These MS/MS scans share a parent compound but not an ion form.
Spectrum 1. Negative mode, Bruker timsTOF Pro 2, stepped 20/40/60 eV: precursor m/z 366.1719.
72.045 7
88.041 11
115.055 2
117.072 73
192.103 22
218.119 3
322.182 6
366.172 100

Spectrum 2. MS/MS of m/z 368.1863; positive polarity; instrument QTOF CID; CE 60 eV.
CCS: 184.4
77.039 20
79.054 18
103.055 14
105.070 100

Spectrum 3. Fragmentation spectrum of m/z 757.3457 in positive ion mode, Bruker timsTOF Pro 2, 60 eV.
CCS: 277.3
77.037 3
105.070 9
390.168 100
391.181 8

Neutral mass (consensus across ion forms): 367.1792 from 366.1719 as [M-H]-; 367.1790 from 368.1863 as [M+H]+; 367.1782 from 757.3457 as [2M+Na]+
Question: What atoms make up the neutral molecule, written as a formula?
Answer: C22H25NO4
Question: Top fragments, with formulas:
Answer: from the [2M+Na]+ precursor, 390.168 C22H25NNaO4+, 105.070 C8H9+
Question: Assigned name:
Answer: (3S,4R)-1-{2-[(2-methylphenyl)methoxy]propanoyl}-4-phenylpyrrolidine-3-carboxylic acid
Question: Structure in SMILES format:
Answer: C1C(C(=O)O)C(c2ccccc2)CN1C(=O)C(C)OCc1ccccc1C
